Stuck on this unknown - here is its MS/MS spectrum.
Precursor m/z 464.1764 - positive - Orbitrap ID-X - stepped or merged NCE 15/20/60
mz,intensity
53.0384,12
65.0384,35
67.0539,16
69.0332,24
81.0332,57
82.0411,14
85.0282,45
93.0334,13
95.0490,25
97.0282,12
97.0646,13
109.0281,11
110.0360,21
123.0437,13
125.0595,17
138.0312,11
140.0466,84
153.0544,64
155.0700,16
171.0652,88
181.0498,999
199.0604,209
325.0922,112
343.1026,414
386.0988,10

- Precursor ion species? [M+NH4]+
- Which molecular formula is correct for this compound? C19H26O12
- 2D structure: COc1cc(C(=O)OCC2OC(OC(C)(C)C(=O)O)C(O)C(O)C2O)cc(OC)c1O
